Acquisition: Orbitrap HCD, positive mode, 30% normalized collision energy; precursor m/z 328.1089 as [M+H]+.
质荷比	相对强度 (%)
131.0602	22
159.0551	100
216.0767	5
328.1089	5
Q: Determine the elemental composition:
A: C17H14FN3O3
Q: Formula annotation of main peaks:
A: 216.0767 C11H10N3O2+; 159.0551 C9H7N2O+; 131.0602 C8H7N2+
Q: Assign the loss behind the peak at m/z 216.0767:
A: C6H5FO
Q: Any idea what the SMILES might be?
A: O=C(COc1ccc(F)cc1)NCc1nccnc1-c1ccco1
